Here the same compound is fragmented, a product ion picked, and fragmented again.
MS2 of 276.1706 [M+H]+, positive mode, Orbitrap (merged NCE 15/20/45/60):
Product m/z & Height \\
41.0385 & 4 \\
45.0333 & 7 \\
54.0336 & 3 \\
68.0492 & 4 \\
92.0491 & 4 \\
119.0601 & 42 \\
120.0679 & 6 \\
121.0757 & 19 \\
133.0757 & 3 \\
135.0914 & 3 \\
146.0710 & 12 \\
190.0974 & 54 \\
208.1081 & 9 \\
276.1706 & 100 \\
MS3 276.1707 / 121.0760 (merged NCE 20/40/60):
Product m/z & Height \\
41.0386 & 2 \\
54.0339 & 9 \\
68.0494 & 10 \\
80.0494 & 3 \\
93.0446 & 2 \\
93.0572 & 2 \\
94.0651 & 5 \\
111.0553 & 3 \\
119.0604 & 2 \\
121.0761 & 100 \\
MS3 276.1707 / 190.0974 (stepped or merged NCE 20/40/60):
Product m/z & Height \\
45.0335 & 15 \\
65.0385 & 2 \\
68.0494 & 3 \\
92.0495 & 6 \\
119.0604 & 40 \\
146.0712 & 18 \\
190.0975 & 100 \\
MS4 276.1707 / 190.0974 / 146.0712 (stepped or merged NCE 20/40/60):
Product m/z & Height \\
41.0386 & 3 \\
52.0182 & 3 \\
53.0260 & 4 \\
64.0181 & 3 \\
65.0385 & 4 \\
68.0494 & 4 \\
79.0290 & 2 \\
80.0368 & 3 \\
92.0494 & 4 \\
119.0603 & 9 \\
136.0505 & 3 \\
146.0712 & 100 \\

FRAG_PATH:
C15H22N3O2+, minus C8H13NO2 gives C7H9N2+
C15H22N3O2+, minus C5H10O gives C10H12N3O+, minus C2H4O gives C8H8N3+
formula: C15H21N3O2
smiles: c1(C(=O)N2CCOCC2(C)CC)ccnc(C2CC2)n1
